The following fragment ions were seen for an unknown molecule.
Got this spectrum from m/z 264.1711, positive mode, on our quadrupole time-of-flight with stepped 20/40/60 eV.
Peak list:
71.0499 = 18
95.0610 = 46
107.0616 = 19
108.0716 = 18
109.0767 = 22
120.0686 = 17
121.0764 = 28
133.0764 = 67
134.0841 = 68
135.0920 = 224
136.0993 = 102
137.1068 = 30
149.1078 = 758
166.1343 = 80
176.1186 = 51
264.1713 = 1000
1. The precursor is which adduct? [M+H]+
2. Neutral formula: C14H21N3O2
3. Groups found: amide; imidazole
4. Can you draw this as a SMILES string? Cc1cn2c(n1)C(CNC(=O)C1CCCO1)CCC2
